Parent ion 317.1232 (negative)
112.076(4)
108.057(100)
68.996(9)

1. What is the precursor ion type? [M-H]-
2. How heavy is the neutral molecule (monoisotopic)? 318.1304
3. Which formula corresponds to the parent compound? C13H17F3N4O2
4. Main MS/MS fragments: 112.076 C6H10NO-, 108.057 C5H6N3-, 68.996 CF3-
5. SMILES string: FC(F)(F)C1(O)CCCN(C(=O)Nc2ccnc(C)n2)CC1
6. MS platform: Bruker timsTOF Pro 2
7. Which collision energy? 40 eV
8. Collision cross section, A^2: 166.8
